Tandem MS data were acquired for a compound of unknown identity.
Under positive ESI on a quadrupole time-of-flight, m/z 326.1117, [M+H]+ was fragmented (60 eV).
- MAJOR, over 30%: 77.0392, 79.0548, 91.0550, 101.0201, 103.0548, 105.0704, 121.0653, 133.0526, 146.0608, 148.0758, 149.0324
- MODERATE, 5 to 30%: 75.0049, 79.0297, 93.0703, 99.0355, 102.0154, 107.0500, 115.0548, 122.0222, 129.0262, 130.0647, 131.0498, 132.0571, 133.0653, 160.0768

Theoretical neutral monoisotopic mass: 325.1038. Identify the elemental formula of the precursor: C15H15F3N3O2+. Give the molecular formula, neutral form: C15H14F3N3O2. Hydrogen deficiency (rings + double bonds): 9. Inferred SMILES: O=C(Cn1ccc(C(F)(F)F)n1)N1CCc2ccc(O)cc2C1.
